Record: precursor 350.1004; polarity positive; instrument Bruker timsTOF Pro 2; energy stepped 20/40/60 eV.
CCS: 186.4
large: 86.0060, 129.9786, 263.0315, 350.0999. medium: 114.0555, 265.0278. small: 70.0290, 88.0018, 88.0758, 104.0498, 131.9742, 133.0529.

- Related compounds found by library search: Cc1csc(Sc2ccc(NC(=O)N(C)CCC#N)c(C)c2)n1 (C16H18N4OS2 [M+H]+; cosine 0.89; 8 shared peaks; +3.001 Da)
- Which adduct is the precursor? [M+H]+
- Suggest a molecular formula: C16H19N3O2S2
- Molecular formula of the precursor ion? C16H20N3O2S2+
- Note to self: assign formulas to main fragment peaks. 263.0315 C12H11N2OS2+; 129.9786 C4H4NS2+; 114.0555 C5H8NO2+; 88.0758 C4H10NO+; 86.0060 C3H4NS+; 70.0290 C3H4NO+
- Annotation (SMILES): c1sc(Sc2ccc(NC(=O)N3CCOCC3)c(C)c2)nc1C
